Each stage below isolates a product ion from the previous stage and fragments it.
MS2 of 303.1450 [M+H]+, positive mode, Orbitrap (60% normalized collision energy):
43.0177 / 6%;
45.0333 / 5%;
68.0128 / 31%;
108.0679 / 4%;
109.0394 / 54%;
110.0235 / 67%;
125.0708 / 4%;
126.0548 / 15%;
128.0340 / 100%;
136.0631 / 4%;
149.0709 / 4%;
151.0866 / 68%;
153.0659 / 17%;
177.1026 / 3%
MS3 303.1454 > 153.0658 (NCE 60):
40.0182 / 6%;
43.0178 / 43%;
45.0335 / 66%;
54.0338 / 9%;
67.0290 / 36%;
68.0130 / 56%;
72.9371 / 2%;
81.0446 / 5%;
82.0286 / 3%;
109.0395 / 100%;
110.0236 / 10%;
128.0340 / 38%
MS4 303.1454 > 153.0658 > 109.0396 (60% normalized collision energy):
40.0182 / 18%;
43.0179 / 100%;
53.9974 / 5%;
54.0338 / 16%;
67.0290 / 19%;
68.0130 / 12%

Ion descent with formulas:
C15H19N4O3+ -(C8H10N2O)-> C7H9N2O2+ -(C2H4O)-> C5H5N2O+
{"formula": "C15H18N4O3", "name": "1-(4-methoxypyridin-2-yl)-4-(5-methyl-1,3-oxazole-4-carbonyl)piperazine", "smiles": "COc1ccnc(N2CCN(C(=O)c3ncoc3C)CC2)c1"}
